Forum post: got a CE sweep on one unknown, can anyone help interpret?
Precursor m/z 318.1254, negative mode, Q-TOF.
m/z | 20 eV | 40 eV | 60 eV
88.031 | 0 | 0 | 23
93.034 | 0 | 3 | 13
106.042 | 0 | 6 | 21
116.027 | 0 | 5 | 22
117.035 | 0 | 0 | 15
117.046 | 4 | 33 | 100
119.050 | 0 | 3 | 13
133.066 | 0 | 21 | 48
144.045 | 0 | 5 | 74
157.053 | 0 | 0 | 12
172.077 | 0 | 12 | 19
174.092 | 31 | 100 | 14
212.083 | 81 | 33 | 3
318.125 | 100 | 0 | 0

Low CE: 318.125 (C19H16N3O2-) most intense. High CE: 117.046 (C7H5N2-) most intense.
1. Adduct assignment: [M-H]-
2. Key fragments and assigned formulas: 174.092 C11H12NO-; 172.077 C11H10NO-; 157.053 C10H7NO-; 133.066 C9H9O-; 119.050 C8H7O-; 117.046 C7H5N2-; 117.035 C8H5O-; 88.031 C7H4-
3. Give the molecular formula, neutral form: C19H17N3O2
4. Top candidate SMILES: CC(c1cc2ccccc2o1)N(C)C(=O)c1n[nH]c2ccccc12
